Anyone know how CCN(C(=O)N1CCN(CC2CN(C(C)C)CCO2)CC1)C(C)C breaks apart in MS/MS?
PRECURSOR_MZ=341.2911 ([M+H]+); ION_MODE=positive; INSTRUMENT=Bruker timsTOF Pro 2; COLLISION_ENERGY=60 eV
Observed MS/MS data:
**s (> 30 %)** 127.0875 72.0452 130.0659 171.0931 99.0924
**m (5–30 %)** 98.0607 144.0822 99.0558 172.1004 170.0847 82.0654 114.0559 70.0652 100.0768 103.0545 115.0864
